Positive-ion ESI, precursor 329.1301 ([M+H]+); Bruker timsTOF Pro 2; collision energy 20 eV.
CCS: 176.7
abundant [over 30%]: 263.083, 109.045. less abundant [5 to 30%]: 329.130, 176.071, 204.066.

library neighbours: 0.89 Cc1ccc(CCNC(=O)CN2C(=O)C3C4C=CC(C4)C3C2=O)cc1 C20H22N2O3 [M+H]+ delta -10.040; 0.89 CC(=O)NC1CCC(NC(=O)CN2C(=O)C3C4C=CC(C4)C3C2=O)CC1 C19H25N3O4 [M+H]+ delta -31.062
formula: C18H17FN2O3
smiles: N(Cc1cccc(F)c1)C(=O)CN1C(=O)C2C3C=CC(C3)C2C1=O
